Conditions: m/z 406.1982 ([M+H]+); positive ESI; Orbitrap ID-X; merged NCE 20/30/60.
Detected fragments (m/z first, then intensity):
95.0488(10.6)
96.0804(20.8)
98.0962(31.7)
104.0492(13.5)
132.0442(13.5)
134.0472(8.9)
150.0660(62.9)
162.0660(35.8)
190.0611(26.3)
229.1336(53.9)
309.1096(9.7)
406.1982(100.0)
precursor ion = C21H24N7O2+
formula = C21H23N7O2
smiles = Cc1cn2nc(OCC3CCN(C(=O)Cn4nnc5ccccc54)CC3)ccc2n1
